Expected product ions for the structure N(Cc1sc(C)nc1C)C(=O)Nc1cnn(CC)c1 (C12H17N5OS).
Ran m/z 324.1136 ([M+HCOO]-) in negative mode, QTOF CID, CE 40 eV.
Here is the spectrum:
70.9953 9
74.0067 13
81.0319 17
110.0717 25 C5H8N3-
112.0221 100 C5H6NS-
126.0012 78
141.0469 6
141.0506 6 C6H9N2S-
Ion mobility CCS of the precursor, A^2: 191.2
